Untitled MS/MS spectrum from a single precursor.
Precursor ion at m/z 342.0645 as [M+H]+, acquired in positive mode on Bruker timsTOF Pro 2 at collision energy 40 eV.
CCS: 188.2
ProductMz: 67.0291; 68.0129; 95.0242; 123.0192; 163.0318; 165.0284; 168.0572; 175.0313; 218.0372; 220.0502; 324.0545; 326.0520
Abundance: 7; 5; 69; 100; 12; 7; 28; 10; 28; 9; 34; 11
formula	C17H12ClN3O3
groups	amide; benzene ring; aryl chloride
name	N-[4-(3-chlorophenoxy)phenyl]-6-oxo-1,6-dihydropyridazine-3-carboxamide
smiles	O=C(Nc1ccc(Oc2cccc(Cl)c2)cc1)c1ccc(=O)[nH]n1
